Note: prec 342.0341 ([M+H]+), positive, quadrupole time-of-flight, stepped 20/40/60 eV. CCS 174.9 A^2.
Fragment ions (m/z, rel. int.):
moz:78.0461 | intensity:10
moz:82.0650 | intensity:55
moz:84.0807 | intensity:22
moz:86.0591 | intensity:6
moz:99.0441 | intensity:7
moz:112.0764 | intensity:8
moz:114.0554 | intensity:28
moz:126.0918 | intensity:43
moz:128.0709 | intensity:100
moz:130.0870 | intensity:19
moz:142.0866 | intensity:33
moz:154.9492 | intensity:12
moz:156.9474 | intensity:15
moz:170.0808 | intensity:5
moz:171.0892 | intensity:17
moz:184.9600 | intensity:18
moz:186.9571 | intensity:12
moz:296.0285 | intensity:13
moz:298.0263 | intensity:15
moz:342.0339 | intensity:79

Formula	C14H16BrNO4
Smiles	O=C(O)C1CCN(C(=O)COc2ccc(Br)cc2)CC1
